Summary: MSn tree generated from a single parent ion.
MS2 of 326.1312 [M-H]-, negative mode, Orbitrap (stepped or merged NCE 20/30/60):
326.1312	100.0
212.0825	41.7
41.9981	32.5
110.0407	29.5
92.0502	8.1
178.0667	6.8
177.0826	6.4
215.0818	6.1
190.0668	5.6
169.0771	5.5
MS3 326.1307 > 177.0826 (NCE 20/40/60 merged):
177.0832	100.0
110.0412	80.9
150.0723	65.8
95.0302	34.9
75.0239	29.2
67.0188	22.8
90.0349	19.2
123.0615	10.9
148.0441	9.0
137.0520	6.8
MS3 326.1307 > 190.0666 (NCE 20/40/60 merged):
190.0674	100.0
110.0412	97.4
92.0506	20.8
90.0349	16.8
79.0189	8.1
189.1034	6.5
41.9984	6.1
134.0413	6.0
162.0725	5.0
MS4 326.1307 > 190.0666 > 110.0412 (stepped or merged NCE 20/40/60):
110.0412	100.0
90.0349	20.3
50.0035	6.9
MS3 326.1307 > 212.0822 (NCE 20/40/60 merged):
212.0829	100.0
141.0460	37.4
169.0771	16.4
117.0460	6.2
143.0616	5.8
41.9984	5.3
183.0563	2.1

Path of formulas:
C18H17FN3O2- -(C8H7NO2)-> C10H10FN2-
C18H17FN3O2- -(C6H7FO)-> C12H10N3O-
formula: C18H18FN3O2
smiles: O=C(Nc1cccc(F)c1)NC1CCCN(c2ccccc2)C1=O
